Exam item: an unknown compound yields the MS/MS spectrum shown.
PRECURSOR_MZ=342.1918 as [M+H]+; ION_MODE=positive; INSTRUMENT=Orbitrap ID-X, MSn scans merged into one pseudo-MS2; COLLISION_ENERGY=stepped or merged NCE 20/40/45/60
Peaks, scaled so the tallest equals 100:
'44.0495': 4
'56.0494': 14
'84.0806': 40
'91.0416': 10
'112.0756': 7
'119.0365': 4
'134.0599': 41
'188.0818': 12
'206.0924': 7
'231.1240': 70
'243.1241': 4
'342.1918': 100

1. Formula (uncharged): C18H23N5O2
2. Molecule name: 3-[3-(4-METHOXYPHENYL)-5H,6H,7H,8H-[1,2,4]TRIAZOLO[4,3-A]PYRAZINE-7-CARBONYL]PIPERIDINE
3. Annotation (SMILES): COc1ccc(-c2nnc3n2CCN(C(=O)C2CCCNC2)C3)cc1
